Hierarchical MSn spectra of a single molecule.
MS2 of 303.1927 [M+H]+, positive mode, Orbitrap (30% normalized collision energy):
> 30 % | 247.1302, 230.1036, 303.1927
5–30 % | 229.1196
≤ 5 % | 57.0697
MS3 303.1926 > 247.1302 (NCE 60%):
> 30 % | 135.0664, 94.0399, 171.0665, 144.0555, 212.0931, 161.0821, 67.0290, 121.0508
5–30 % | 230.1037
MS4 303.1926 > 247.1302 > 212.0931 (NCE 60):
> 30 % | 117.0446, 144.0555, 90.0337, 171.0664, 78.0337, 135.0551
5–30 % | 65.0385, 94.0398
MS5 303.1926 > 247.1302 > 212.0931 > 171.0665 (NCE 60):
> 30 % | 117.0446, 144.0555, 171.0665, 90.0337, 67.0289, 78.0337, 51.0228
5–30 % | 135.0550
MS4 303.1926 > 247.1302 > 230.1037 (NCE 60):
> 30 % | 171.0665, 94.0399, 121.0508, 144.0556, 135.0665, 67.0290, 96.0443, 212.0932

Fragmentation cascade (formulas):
C15H23N6O+ -(C4H8)-> C11H15N6O+ -(H5NO)-> C11H10N5+ -(C2H3N)-> C9H7N4+
C15H23N6O+ -(C4H8)-> C11H15N6O+ -(H3N)-> C11H12N5O+
Formula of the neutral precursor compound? C15H22N6O. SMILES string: Cc1nnc2c(N3CCC(C(=O)NC(C)(C)C)C3)nccn12.
